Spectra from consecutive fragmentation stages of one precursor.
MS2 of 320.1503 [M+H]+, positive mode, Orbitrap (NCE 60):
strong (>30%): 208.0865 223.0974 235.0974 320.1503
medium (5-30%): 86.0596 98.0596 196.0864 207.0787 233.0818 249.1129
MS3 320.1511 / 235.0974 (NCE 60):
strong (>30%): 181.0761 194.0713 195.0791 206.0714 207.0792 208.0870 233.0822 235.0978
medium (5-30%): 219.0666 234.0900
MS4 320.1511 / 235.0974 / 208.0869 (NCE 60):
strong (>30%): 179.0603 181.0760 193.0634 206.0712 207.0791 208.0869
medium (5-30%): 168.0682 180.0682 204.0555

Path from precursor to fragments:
C18H18N5O+, minus C4H7NO gives C14H11N4+, minus CHN gives C13H10N3+
{"formula": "C18H17N5O", "smiles": "Cc1cc(N=CN2CCOCC2)n2c(nc3ccccc32)c1C#N"}
